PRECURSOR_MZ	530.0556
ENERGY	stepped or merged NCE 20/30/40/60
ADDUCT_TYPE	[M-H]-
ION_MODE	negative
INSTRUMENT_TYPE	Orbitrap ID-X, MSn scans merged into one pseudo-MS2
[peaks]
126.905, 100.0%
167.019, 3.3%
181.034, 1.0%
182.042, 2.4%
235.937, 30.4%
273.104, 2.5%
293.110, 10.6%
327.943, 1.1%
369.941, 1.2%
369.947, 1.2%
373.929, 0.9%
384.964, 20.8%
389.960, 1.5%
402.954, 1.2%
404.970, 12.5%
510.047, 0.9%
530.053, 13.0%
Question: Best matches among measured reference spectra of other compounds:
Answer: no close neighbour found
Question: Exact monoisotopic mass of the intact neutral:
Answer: 531.0631
Question: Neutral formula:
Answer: C21H21F3IN3O2
Question: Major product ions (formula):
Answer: 235.937 C6H4FIN-; 167.019 C8H3F2NO-; 126.905 I-
Question: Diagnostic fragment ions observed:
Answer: 126.905 = iodide
Question: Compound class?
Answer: Benzene and substituted derivatives / Benzoic acids and derivatives
Question: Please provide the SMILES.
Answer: O=C(c1ccc(F)c(F)c1Nc1ccc(I)cc1F)N1CC(O)(C2CCCCN2)C1
Question: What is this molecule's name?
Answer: Cobimetinib
